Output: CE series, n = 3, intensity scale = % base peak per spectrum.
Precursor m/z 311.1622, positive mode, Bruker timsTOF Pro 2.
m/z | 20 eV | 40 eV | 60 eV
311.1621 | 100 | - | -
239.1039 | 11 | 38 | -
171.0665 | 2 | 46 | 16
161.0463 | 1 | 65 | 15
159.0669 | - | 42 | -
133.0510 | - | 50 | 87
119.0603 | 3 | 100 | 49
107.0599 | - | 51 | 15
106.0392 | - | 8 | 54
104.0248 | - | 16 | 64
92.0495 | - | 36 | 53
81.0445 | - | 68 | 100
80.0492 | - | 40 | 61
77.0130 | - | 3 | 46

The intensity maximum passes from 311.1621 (C16H19N6O+) at low energy to 81.0445 (C4H5N2+) at high energy.
How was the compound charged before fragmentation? [M+H]+. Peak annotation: 239.1039 C12H11N6+; 171.0665 C9H7N4+; 161.0463 C7H5N4O+; 159.0669 C8H7N4+; 133.0510 C6H5N4+; 119.0603 C7H7N2+; 107.0599 C6H7N2+; 106.0392 C5H4N3+. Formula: C16H18N6O. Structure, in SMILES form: N#Cc1cnc(NC2CCOC2c2cnn(CC3CC3)c2)cn1. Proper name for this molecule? 5-{[(2R,3S)-2-[1-(cyclopropylmethyl)-1H-pyrazol-4-yl]oxolan-3-yl]amino}pyrazine-2-carbonitrile.
